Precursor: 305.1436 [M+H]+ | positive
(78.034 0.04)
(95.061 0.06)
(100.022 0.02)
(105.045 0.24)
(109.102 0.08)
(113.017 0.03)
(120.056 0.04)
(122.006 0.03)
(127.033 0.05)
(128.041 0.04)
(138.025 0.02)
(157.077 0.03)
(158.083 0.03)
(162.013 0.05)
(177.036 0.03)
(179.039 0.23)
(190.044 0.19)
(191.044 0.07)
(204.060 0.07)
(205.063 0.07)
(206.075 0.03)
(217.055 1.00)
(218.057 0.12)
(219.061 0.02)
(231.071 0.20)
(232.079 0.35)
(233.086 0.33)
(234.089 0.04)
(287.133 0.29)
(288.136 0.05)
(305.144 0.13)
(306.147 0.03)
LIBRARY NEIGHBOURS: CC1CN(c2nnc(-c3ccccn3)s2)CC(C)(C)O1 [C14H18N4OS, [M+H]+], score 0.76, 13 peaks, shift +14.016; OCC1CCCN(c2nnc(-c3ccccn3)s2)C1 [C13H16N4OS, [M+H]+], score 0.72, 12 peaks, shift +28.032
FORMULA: C15H20N4OS
PRECURSOR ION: C15H21N4OS+
FRAGMENTS: 287.133 C15H19N4S+, 233.086 C11H13N4S+, 231.071 C11H11N4S+, 217.055 C10H9N4S+, 179.039 C7H7N4S+
NEUTRAL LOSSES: H2O (water) to 287.133
NAME: 2,2,6,6-tetramethyl-4-[5-(pyridin-2-yl)-1,3,4-thiadiazol-2-yl]morpholine
SMILES: n1nc(N2CC(C)(C)OC(C)(C)C2)sc1-c1ccccn1
INSTRUMENT: Bruker timsTOF Pro 2
COLLISION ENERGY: 40 eV
CCS: 171.2
